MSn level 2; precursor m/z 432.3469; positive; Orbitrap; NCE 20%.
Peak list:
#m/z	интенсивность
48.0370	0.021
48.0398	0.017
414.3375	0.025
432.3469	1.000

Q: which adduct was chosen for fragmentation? [M+H]+. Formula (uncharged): C27H45NO3. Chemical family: Lipids and lipid-like molecules > Steroids and steroid derivatives > Steroidal alkaloids. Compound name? Isoverticine. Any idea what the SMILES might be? CC1CCC2N(C1)CC1C3CC4C(CC(O)C5CC(O)CCC54C)C3CCC1C2(C)O. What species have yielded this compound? Fritillaria thunbergii, Fritillaria cirrhosa, Fritillaria ebeiensis, Fritillaria monantha and 14 more.
